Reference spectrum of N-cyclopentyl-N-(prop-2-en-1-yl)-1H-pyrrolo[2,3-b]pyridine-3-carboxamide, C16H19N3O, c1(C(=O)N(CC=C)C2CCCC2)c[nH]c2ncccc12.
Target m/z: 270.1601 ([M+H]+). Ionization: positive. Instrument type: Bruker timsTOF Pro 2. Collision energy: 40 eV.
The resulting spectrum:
strong (>30%): 119.0608 [C7H7N2+] 145.0400 [C8H5N2O+] 147.0557 [C8H7N2O+]
medium (5-30%): 92.0500 [C6H6N+] 117.0450 [C7H5N2+] 118.0530 [C7H6N2+] 124.1127 [C8H14N+] 186.0670 [C10H8N3O+] 200.0828 [C11H10N3O+] 202.0985 [C11H12N3O+]
weak (<5%): 84.0816 [C5H10N+] 144.0565 [C8H6N3+]
Collision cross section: 168.3
